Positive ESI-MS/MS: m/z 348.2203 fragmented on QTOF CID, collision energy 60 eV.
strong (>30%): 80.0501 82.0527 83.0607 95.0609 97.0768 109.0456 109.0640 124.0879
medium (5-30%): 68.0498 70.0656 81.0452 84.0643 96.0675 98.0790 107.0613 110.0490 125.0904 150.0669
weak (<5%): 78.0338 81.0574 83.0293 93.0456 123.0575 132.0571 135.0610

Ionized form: [M+H]+. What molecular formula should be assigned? C18H26FN5O. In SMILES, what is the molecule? CN(C)C(CNC(=O)NCCCc1cccc(F)c1)c1cnn(C)c1.
